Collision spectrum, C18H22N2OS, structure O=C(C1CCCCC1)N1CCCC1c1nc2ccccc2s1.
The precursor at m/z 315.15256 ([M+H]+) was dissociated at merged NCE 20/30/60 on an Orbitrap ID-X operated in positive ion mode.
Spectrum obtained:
Big peaks, >30%:
55.05395,70.06484,83.08520,136.02132,188.05270,205.07937,315.15234
Mid-size peaks, 5-30%:
173.02934
Small peaks, <5%:
111.08026,119.04884
